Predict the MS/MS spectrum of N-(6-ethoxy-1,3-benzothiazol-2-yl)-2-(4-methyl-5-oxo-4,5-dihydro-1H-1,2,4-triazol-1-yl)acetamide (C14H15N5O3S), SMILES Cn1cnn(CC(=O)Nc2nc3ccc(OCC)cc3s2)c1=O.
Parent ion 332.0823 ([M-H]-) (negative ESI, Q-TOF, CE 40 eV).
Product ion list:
30-100%: m/z 162.9967, 164.0047, 190.9915
5-30%: m/z 135.9862, 303.0441
0-5%: m/z 193.0438, 219.0102
CCS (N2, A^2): 183.9
